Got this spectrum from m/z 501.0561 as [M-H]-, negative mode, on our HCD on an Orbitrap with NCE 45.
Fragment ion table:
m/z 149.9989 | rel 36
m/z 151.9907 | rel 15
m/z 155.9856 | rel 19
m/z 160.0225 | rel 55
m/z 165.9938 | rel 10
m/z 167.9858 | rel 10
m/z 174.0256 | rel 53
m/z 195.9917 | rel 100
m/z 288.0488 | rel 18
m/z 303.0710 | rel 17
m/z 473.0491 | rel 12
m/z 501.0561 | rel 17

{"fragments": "160.0225 C9H6NS-; 155.9856 C6H3ClNO2-", "formula": "C24H15ClN6O3S", "groups": "nitro, benzene ring, pyrazole, thiazole, aryl chloride", "smiles": "O=c1c(N=Nc2ccc(Cl)c([N+](=O)[O-])c2)c(-c2ccccc2)[nH]n1-c1nc(-c2ccccc2)cs1"}
